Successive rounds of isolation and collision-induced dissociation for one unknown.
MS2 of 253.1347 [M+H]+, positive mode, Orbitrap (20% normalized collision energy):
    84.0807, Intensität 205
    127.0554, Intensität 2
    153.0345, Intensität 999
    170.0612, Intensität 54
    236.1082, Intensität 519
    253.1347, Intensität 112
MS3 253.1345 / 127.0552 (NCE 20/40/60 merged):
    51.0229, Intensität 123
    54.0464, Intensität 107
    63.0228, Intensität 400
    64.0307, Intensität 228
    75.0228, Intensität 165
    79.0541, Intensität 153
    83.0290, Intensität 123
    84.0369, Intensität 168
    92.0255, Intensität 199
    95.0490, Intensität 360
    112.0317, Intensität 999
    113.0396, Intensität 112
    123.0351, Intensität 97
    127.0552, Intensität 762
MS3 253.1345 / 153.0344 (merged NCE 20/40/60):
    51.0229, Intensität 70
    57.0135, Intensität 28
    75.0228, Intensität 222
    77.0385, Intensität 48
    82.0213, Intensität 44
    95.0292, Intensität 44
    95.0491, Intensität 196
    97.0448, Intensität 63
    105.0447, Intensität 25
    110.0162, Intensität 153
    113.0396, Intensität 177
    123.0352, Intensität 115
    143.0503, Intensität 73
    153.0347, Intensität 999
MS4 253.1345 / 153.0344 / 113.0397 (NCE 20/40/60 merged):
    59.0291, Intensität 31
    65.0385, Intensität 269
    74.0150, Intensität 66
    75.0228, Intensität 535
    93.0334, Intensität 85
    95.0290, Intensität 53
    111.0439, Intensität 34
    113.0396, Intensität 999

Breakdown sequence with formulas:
C13H18FN2O2+, minus C6H10N2O gives C7H8FO+
C13H18FN2O2+, minus C5H12N2 gives C8H6FO2+, minus C2O gives C6H6FO+
{"formula": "C13H17FN2O2", "smiles": "N(CC1(CN)CC1)C(=O)c1ccc(OC)c(F)c1"}
